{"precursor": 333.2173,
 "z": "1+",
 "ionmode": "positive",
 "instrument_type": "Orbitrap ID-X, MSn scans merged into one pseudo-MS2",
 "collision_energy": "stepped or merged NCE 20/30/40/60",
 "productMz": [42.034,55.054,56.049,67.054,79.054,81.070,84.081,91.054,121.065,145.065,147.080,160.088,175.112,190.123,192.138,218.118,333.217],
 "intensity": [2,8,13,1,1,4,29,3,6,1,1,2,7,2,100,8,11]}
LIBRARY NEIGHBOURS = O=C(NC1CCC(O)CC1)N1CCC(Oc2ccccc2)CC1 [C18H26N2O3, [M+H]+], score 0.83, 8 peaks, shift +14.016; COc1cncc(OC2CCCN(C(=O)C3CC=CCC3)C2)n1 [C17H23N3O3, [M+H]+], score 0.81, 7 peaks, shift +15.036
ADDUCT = [M+H]+
FORMULA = C19H28N2O3
FRAGMENTS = 192.138 C12H18NO+, 84.081 C5H10N+, 56.049 C3H6N+
SMILES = COc1cccc(C2CCN(C(=O)NC3CCC(O)CC3)CC2)c1
